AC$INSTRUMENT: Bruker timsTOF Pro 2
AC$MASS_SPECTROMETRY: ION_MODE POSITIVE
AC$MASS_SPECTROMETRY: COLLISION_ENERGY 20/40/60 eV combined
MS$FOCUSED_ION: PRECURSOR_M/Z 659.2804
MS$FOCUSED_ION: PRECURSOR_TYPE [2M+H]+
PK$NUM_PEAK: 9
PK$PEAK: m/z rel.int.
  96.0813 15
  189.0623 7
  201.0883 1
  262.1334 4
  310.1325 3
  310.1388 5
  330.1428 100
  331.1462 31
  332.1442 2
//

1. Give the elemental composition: C15H18F3N3O2
2. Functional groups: amide; alcohol; pyrazole; trifluoromethyl
3. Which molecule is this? 3-cyclopropyl-1-[3-(trifluoromethyl)-4,5,6,7-tetrahydro-1H-indazole-5-carbonyl]azetidin-3-ol
4. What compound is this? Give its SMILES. O=C(C1CCc2[nH]nc(C(F)(F)F)c2C1)N1CC(O)(C2CC2)C1
